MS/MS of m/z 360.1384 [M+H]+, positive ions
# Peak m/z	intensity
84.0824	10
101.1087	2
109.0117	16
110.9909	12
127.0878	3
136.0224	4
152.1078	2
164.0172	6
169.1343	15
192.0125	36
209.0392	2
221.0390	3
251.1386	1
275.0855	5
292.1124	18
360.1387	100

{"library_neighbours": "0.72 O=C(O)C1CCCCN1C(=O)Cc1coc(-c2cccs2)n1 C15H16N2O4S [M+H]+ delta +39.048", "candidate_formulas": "C13H24F3N3OS2 (-0.5 ppm), C18H18F5NO (+0.7 ppm), C18H21N3O3S (+2.1 ppm), C21H17F4N (+3.9 ppm), C12H26NO9P (-9.5 ppm); 79 CHNOPSFCl formulas within 10 ppm", "formula": "C18H21N3O3S", "fragments": "292.1124 C14H18N3O2S+; 192.0125 C9H6NO2S+; 169.1343 C9H17N2O+; 164.0172 C8H6NOS+; 84.0824 C5H10N+", "smiles": "O=C(NC1CCN(C(=O)Cc2coc(-c3cccs3)n2)CC1)C1CC1", "instrument": "Bruker timsTOF Pro 2", "collision_energy": "20/40/60 eV combined", "ccs": "181.2"}
